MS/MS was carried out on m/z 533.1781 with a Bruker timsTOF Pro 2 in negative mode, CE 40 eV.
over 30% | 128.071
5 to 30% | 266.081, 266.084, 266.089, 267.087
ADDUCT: [2M-H]-
FORMULA: C13H17NO3S
PRECURSOR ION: C26H33N2O6S2-
FRAGMENTS: 266.084 C13H16NO3S-; 128.071 C6H10NO2-
SMILES: Cc1ccc(CC(=O)NC(CC2CC2)C(=O)O)s1
